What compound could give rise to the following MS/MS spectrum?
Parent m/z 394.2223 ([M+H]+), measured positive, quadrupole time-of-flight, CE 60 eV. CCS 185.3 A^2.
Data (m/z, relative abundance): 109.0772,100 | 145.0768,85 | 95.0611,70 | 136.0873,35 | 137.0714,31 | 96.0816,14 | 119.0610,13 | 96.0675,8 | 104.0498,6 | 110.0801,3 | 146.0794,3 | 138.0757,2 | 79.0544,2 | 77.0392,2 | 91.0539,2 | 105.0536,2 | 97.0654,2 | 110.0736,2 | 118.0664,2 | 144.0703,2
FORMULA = C22H27N5O2
SMILES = Cc1cc(CCC(=O)NC2CC(Cn3ccnc3-c3ccccc3)CC2O)[nH]n1
